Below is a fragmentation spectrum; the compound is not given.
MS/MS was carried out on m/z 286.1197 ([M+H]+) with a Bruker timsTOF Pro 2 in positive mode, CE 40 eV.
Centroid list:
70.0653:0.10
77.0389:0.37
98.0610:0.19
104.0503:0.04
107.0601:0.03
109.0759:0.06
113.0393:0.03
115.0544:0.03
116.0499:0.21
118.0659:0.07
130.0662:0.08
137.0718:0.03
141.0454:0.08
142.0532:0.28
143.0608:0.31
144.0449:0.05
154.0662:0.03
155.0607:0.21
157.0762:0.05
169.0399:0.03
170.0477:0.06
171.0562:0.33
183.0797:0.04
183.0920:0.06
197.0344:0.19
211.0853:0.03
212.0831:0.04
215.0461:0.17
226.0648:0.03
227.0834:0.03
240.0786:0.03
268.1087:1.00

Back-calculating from [M+H]+, 286.1197 - 1.0073 yields a neutral mass of 285.1124 Da.
Got 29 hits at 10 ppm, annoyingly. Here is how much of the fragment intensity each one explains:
C8H21ClN5O2P +1.0 ppm, 68%
C15H15N3O3 +3.8 ppm, 100%
C9H16N7O2P +7.4 ppm, 97%
C8H12FN9O2 +9.2 ppm, 99%
Tie-break: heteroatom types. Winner C15H15N3O3 (+3.8 ppm, RDBE 10); runner-up C8H12FN9O2 needs more element kinds.
Interpreting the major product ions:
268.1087 C15H14N3O2+, loss of water (H2O)
215.0461 C11H7N2O3+, loss of C4H9N
197.0344 C11H5N2O2+, loss of C4H11NO
171.0562 C10H7N2O+, loss of C5H9NO2
155.0607 C10H7N2+, loss of C5H9NO3
143.0608 C9H7N2+, loss of C6H9NO3
142.0532 C9H6N2+, loss of C6H10NO3
98.0610 C5H8NO+, loss of C10H8N2O2
77.0389 C6H5+, loss of C9H11N3O3; phenyl
Identified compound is 5-[cyclopropyl(methyl)carbamoyl]-1-phenyl-1H-pyrazole-3-carboxylic acid; C15H15N3O3; CN(C(=O)c1cc(C(=O)O)nn1-c1ccccc1)C1CC1
